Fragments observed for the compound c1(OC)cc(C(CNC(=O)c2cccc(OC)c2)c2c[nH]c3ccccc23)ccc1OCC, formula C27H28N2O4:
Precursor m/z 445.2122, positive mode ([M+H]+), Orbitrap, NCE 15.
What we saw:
pk 328.1542 1.00
pk 135.0438 0.24
pk 293.1285 0.10
pk 133.1009 0.03
